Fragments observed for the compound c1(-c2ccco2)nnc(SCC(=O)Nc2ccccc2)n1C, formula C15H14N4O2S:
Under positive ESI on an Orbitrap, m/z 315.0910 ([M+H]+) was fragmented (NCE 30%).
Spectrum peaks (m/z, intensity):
-----
1) [121.0391, 7]
2) [149.0340, 9]
3) [180.0222, 15] "C7H6N3OS+"
4) [194.0381, 9] "C8H8N3OS+"
5) [222.0332, 100] "C9H8N3O2S+"
6) [297.0807, 4] "C15H13N4OS+"
7) [315.0911, 4] "C15H15N4O2S+"
-----
